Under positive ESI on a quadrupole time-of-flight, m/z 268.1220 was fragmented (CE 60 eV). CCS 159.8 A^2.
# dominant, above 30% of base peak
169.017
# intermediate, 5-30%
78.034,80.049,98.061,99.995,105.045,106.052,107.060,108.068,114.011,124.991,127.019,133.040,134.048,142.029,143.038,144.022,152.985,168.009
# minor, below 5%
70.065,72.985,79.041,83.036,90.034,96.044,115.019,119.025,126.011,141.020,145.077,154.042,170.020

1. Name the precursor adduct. [M+H]+
2. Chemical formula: C13H18ClN3O
3. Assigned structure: C=C(C)CN(CC)C(=O)Nc1ccnc(C)c1Cl
